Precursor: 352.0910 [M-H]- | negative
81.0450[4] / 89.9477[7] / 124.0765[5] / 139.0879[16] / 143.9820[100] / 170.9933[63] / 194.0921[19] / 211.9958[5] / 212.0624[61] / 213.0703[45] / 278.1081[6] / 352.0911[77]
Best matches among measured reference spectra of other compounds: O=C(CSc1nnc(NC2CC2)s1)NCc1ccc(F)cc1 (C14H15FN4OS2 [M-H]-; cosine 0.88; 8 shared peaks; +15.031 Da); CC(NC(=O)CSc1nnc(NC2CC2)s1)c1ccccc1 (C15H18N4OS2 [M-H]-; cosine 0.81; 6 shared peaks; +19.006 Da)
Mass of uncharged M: 353.0980
What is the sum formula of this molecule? C14H19N5O2S2
What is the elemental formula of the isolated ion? C14H18N5O2S2-
Can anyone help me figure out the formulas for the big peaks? 213.0703 C9H13N2O2S-; 211.9958 C7H6N3OS2-; 143.9820 C4H4N2S2-; 139.0879 C7H11N2O-; 124.0765 C7H10NO-; 81.0450 C4H5N2-
To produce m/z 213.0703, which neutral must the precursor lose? C5H5N3S
Total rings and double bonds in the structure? 8
Present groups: amide; thioether
2D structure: CC(C)(C)c1cc(NC(=O)CSc2nnc(NC3CC3)s2)on1
What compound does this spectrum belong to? N-(3-tert-butyl-1,2-oxazol-5-yl)-2-{[5-(cyclopropylamino)-1,3,4-thiadiazol-2-yl]sulfanyl}acetamide
Which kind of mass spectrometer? Bruker timsTOF Pro 2
CE: 20 eV
CCS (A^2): 192.0
